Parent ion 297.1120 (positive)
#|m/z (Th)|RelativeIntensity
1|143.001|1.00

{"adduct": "[M+H]+", "candidate_formulas": "C10H20N2O6S (+1.7 ppm), C13H17ClN4O2 (+2.4 ppm), C13H19F3O2S (-3.6 ppm), C14H12N6O2 (+8.6 ppm); 41 CHNOPSFCl formulas within 10 ppm", "formula": "C13H17ClN4O2", "precursor_ion": "C13H18ClN4O2+", "name": "4-chloro-N-[2-(dimethylamino)-2-(furan-2-yl)ethyl]-1-methyl-1H-pyrazole-5-carboxamide", "smiles": "CN(C)C(CNC(=O)c1c(Cl)cnn1C)c1ccco1", "instrument": "Bruker timsTOF Pro 2", "collision_energy": "40 eV", "ccs": "167.2"}
